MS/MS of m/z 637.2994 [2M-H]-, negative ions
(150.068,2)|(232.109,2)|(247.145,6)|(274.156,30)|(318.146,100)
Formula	C16H21N3O4
Precursor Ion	C32H41N6O8-
Fragments	318.146 C16H20N3O4-, 274.156 C15H20N3O2-
Smiles	CCc1cc(C(=O)Nc2cnn(C(C)(C)C(=O)O)c2)oc1CC
Instrument	Bruker timsTOF Pro 2
Collision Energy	40 eV
Ccs	249.9
